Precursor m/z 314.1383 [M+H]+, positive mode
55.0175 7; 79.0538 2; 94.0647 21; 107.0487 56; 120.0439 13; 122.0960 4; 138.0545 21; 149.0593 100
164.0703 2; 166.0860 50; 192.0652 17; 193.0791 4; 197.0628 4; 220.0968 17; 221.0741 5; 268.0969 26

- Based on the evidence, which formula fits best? C18H19NO4
- Report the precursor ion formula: C18H20NO4+
- Unsaturation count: 10
- Propose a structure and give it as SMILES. CCOC(=O)c1cccc(NC(=O)CCOc2ccccc2)c1
- MS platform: Orbitrap ID-X
- Energy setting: NCE 30%
